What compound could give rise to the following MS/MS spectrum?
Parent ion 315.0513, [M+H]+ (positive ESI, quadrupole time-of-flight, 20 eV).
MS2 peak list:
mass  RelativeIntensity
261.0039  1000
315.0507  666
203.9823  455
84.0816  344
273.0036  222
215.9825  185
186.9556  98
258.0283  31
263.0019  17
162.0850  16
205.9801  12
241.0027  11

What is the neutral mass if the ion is [M+H]+? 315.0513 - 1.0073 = 314.0440 Da.
Allowing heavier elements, C13H16BrFN2O fits at +3.2 ppm (RDBE 6).
Observed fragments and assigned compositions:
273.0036 C10H11BrFN2O+, loss of C3H6
261.0039 C9H11BrFN2O+, loss of C4H6
215.9825 C8H8BrFN+, loss of C5H9NO
203.9823 C7H8BrFN+, loss of C6H9NO
84.0816 C5H10N+, loss of C8H7BrFNO
Product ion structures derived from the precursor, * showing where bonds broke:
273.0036 *CNCC(=O)NCc1cc(F)cc(Br)c1
261.0039 *NCC(=O)NCc1cc(F)cc(Br)c1
203.9823 *NCc1cc(F)cc(Br)c1
84.0816 *CNCC1CC1
All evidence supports C13H16BrFN2O with the connectivity O=C(CNCC1CC1)NCc1cc(F)cc(Br)c1.
